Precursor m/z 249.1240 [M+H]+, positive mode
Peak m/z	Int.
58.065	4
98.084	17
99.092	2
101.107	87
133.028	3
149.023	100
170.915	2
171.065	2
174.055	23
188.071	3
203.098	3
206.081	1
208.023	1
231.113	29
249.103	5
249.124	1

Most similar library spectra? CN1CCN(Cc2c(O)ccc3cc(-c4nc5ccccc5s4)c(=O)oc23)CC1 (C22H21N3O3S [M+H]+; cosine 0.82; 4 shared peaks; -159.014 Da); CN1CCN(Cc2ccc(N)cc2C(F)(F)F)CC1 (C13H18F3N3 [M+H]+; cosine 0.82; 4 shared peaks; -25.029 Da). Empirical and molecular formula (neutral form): C13H16N2O3. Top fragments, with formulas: 231.113 C13H15N2O2+, 174.055 C10H8NO2+, 149.023 C8H5O3+, 133.028 C8H5O2+, 101.107 C5H13N2+, 98.084 C5H10N2+, 58.065 C3H8N+. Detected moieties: carboxylic acid, amide, tertiary amine, benzene ring, piperazine. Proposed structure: CN1CCN(C(=O)c2ccccc2C(=O)O)CC1. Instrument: Orbitrap ID-X. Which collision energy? NCE 30%.
